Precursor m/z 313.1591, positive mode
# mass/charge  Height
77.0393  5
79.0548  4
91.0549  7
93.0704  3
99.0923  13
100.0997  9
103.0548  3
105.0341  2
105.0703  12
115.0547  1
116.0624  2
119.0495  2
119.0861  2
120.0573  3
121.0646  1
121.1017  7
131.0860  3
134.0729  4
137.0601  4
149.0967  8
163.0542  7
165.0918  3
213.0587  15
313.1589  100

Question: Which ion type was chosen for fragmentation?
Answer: [M+H]+
Question: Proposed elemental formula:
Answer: C15H24N2O3S
Question: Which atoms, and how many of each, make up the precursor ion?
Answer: C15H25N2O3S+
Question: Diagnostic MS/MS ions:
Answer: 77.0393 = phenyl
Question: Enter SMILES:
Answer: O=S(=O)(c1ccc(OCC)c(C)c1C)N1CCN(C)CC1
Question: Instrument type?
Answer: Bruker timsTOF Pro 2
Question: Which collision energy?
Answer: stepped 20/40/60 eV
Question: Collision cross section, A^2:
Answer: 174.6
